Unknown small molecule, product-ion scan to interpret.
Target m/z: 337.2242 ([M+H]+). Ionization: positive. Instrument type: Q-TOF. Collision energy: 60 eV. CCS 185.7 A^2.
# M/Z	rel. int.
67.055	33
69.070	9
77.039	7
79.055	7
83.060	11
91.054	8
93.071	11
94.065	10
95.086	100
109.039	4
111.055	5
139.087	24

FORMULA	C17H28N4O3
GROUPS	alcohol, urea
SMILES	CC(NC(=O)NC1CCCCC1CO)c1nc(C2CCCC2)no1
NAME	3-[1-(3-cyclopentyl-1,2,4-oxadiazol-5-yl)ethyl]-1-[2-(hydroxymethyl)cyclohexyl]urea
